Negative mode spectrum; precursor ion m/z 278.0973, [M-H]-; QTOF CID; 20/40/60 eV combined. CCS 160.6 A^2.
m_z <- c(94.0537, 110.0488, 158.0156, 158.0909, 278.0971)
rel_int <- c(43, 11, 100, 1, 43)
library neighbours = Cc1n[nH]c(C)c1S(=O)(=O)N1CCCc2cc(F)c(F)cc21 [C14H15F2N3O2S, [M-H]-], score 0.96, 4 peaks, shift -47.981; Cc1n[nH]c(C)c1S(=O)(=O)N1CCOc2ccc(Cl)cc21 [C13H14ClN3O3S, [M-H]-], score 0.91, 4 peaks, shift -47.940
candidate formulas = C13H17N3O2S (+1.5 ppm), C8H12F3N7O (-3.5 ppm), C12H22ClNO2S (-5.0 ppm), C10H15F2N3O4 (+5.4 ppm); 23 CHNOPSFCl formulas within 10 ppm
formula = C13H17N3O2S
smiles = Cc1cccc(N(C)S(=O)(=O)c2c(C)n[nH]c2C)c1
name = N,3,5-trimethyl-N-(3-methylphenyl)-1H-pyrazole-4-sulfonamide
